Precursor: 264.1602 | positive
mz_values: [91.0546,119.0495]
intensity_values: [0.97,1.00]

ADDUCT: [M+H]+
CANDIDATE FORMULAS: C15H21NO3 (+3.0 ppm), C10H22ClN5O (+6.2 ppm), C13H18FN5 (-6.5 ppm), C8H18FN7O2 (+8.8 ppm); 9 CHNOPSFCl formulas within 10 ppm
FORMULA: C15H21NO3
SMILES: O=C(OC)C(CC(C)C)NC(=O)c1cccc(C)c1
NAME: methyl 4-methyl-2-[(3-methylphenyl)formamido]pentanoate
INSTRUMENT: Bruker timsTOF Pro 2
COLLISION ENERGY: 40 eV
CCS: 162.1
